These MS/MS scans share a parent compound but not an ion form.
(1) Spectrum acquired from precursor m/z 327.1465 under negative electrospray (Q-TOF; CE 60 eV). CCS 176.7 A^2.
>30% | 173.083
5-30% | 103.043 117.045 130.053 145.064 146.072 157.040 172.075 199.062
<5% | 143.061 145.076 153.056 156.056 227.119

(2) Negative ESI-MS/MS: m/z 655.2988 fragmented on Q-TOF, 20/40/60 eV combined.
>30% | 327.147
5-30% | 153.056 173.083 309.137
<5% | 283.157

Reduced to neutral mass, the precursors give 328.1538 from 327.1465 as [M-H]-, 328.1530 from 655.2988 as [2M-H]-.
formula: C17H20N4O3
fragments: from the [M-H]- precursor, 199.062 C10H7N4O-; 173.083 C9H9N4-; 172.075 C11H10NO-; 146.072 C8H8N3-; 145.064 C10H9O-
smiles: Cc1nc(-c2cccc(NC(=O)C3CCC(C(=O)O)CC3)c2)n[nH]1
